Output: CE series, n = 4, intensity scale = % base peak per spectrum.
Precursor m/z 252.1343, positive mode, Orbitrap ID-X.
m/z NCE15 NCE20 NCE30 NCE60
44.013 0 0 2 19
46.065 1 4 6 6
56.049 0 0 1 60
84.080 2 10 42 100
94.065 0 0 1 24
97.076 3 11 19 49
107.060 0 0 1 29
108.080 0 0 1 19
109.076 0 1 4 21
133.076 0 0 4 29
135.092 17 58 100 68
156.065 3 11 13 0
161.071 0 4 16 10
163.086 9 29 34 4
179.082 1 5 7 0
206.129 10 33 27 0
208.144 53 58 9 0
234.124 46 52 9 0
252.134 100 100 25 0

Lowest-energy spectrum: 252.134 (C12H18N3O3+) on top. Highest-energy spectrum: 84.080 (C5H10N+) on top.
Adduct: [M+H]+
From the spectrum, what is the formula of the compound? C12H17N3O3
Report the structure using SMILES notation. CCN1C(=O)CC(C(=O)O)C1c1cnn(C)c1C
